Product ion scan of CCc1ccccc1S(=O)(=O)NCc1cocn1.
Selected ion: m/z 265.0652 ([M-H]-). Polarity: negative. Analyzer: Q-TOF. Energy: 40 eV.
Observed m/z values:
m/z 63.963 (I=13) O2S-
m/z 95.026 (I=13) C4H3N2O-
m/z 105.071 (I=16) C8H9-
m/z 121.065 (I=23)
m/z 130.065 (I=7)
m/z 142.992 (I=7) C4H3N2O2S-
m/z 169.032 (I=100) C8H9O2S-
m/z 184.044 (I=76) C8H10NO2S-
